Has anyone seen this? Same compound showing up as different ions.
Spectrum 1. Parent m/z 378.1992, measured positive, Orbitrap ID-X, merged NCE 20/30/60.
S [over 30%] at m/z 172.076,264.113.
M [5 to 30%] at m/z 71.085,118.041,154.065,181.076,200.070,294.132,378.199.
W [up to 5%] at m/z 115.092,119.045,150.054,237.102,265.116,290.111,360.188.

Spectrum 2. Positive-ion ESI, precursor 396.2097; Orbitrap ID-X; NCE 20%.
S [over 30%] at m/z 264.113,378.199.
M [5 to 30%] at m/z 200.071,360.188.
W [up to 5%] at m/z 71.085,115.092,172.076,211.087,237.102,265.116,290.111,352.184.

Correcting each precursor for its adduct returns 413.2131 from 378.1992 as [M+H-2H2O]+, 413.2130 from 396.2097 as [M+H-H2O]+.
Q: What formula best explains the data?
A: C21H28BN3O5
Q: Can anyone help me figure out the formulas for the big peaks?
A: from the [M+H-H2O]+ precursor, 378.199 C21H25BN3O3+; 360.188 C21H23BN3O2+; 290.111 C16H13BN3O2+; 264.113 C16H14N3O+; 237.102 C15H13N2O+
Q: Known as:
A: Delanzomib
Q: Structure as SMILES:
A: CC(C)CC(NC(=O)C(NC(=O)c1cccc(-c2ccccc2)n1)C(C)O)B(O)O
